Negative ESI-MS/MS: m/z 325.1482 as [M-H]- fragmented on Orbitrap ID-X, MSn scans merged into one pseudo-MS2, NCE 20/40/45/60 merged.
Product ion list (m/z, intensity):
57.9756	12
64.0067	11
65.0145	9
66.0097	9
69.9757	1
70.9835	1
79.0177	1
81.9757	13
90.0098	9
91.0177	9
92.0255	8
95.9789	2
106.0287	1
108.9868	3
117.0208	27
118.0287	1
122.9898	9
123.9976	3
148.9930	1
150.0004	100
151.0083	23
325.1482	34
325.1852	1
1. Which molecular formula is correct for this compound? C18H22N4S
2. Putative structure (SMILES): c1c(C(C)(C)C)cc(C)c(CSc2ncnc3nc[nH]c23)c1C
